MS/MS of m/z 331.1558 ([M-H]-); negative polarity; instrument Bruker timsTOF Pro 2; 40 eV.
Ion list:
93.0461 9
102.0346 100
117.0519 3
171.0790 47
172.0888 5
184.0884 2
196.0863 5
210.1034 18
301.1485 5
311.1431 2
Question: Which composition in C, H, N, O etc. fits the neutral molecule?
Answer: C20H20N4O
Question: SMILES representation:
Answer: Cc1ccccc1-c1cc(NCc2cccc(C#N)c2)n(CCO)n1
